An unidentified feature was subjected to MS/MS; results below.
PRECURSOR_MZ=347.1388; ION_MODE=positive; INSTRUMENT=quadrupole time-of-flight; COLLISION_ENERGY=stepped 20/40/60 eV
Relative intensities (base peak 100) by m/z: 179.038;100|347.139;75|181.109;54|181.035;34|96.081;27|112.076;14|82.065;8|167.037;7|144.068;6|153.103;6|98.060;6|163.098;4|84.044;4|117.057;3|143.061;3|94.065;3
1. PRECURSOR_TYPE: [M+H]+
2. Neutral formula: C16H19ClN6O
3. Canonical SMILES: Cn1c(CN2CCC(O)(Cn3ccnn3)C2)nc2ccc(Cl)cc21
